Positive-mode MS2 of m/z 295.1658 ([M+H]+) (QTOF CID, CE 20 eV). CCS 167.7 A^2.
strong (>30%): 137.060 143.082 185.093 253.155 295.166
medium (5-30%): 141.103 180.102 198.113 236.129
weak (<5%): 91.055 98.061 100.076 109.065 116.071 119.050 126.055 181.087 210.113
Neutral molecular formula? C15H22N2O4
Which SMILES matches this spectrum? CC(=O)NCC1CN(C(=O)c2occc2C(C)C)CCO1
